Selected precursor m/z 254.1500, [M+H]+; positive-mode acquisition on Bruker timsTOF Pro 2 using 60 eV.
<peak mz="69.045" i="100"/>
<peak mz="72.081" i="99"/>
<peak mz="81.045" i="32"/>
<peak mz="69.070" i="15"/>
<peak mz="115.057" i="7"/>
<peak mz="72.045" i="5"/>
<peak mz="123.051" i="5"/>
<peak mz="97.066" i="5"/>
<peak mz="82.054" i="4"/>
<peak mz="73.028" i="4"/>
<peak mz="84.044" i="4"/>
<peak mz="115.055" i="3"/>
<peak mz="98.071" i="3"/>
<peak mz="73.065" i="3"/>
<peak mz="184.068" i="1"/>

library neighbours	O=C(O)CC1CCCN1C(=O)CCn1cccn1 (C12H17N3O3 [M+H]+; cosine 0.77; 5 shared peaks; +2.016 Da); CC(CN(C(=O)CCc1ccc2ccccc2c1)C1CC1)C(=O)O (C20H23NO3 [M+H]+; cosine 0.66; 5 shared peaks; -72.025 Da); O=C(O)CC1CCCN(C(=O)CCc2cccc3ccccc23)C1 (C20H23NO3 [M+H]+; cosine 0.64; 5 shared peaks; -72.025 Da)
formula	C12H19N3O3
fragments	81.045 C4H5N2+; 72.081 C4H10N+; 72.045 C3H6NO+; 69.070 C5H9+; 69.045 C3H5N2+
smiles	N(C(=O)CCn1cccn1)C(CCC)CC(=O)O
